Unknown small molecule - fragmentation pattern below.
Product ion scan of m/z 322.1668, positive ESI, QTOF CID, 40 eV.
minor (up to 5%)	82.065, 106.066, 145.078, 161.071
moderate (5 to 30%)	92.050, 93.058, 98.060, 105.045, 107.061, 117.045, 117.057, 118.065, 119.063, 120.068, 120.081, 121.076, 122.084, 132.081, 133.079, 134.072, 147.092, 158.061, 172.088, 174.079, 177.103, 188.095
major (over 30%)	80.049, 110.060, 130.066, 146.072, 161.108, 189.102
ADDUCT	[M+H]+
NEUTRAL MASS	321.1590
PRECURSOR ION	C18H20N5O+
FRAGMENTS	189.102 C11H13N2O+; 146.072 C8H8N3+; 130.066 C9H8N+
FORMULA	C18H19N5O
RDBE	12
SMILES	Cc1ccc(C#N)c(NCC2CC(=O)N(C)C2c2ccncc2)n1
